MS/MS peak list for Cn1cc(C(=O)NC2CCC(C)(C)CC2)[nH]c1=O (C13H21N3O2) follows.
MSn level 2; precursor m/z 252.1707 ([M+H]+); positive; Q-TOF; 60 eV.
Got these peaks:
(68.013,2)
(69.045,78)
(97.040,14)
(125.035,100)
Collision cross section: 164.1
